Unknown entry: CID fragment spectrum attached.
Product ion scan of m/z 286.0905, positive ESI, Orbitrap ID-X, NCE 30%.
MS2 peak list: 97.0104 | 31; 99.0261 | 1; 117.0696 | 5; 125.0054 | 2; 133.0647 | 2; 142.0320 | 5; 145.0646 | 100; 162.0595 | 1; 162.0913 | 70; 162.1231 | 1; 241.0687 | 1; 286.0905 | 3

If [M+H-H2O]+ is correct, the neutral compound is 286.0905 + 17.0033 = 303.0938 Da.
18 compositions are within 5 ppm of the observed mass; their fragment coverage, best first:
C13H18FNO4S -0.9 ppm, 99%
C8H19ClFN5O2S +1.9 ppm, 99%
C7H19FN5O3PS +2.5 ppm, 99%
C16H17NO3S +2.9 ppm, 99%
C7H22N5O2PS2 -4.8 ppm, 96%
Tied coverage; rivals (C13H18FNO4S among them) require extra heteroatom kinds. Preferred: C16H17NO3S, +2.9 ppm, RDBE 9.
Fragment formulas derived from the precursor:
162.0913 C10H12NO+, loss of C6H4OS
145.0646 C10H9O+, loss of C6H7NOS
142.0320 C6H8NOS+, loss of C10H8O
117.0696 C9H9+, loss of C7H7NO2S
97.0104 C5H5S+, loss of C11H11NO2
Structure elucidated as O=C(Cc1cccs1)NCC1(O)CCOc2ccccc21; its formula is C16H17NO3S.
